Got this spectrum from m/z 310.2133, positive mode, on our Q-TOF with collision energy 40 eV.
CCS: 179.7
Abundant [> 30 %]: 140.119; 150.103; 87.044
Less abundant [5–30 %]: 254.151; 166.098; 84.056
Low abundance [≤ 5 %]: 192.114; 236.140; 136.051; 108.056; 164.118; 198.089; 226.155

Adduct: [M+H]+
Formula: C16H27N3O3
Smiles: CC(C)(C)c1cc(NC(=O)C2COCCO2)n(C(C)(C)C)n1
